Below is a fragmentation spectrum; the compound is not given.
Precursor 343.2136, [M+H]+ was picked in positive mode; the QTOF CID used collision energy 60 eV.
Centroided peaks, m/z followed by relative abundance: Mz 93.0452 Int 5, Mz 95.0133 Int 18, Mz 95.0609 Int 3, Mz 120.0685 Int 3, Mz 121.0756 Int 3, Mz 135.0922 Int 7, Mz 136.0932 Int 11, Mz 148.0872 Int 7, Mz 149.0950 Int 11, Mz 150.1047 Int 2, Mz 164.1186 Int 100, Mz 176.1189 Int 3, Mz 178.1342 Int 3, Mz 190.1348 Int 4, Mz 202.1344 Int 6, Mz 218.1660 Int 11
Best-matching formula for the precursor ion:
C19H27N4O2+
Peak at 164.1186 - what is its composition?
C9H14N3+
What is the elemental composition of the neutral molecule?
C19H26N4O2
Suggested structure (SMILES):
Cc1cc(N2CCC(N(C)C(=O)c3ccco3)CC2)nc(C(C)C)n1
